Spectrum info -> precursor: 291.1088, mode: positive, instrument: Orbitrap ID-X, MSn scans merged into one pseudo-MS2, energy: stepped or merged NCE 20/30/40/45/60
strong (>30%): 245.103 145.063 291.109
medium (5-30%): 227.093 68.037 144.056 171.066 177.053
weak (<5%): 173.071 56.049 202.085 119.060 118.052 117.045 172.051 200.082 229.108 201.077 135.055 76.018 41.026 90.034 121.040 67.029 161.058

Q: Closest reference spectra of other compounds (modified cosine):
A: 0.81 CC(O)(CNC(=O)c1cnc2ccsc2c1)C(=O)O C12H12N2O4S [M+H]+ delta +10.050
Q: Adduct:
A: [M+H]+
Q: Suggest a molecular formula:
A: C13H14N4O4
Q: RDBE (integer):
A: 9
Q: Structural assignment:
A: CC(O)(CNC(=O)c1ccc(-n2ccnc2)nc1)C(=O)O
